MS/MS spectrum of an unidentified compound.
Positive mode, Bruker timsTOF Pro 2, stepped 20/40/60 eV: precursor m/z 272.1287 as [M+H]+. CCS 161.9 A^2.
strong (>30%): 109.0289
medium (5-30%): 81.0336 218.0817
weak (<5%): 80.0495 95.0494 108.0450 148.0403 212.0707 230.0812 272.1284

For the [M+H]+ case the neutral comes to 272.1287 - 1.0073 = 271.1214 Da.
Formula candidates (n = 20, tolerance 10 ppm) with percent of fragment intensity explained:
C9H17N7OS -0.4 ppm, 100%
C16H17NO3 +2.1 ppm, 100%
C11H18ClN5O +5.3 ppm, 100%
C10H18N5O2P +5.9 ppm, 100%
Tied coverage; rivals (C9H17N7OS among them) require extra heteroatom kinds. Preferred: C16H17NO3, +2.1 ppm, RDBE 9.
Working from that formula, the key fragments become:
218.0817 C12H12NO3+, loss of C4H6
109.0289 C6H5O2+, loss of C10H13NO
81.0336 C5H5O+, loss of C11H13NO2
Note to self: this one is Cc1cc(C(=O)Nc2ccccc2OCC2CC2)co1, C16H17NO3.
